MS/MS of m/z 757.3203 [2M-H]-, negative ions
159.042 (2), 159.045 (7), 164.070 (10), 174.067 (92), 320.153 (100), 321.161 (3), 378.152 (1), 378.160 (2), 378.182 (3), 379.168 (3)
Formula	C20H21N5O3
Fragments	320.153 C18H18N5O-; 174.067 C9H8N3O-
Groups	amide, benzene ring
Smiles	CCNC(=O)c1cccc(NC(=O)COc2ccc(-c3ncnn3C)cc2)c1
Instrument	Bruker timsTOF Pro 2
Collision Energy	60 eV
Ccs	263.1
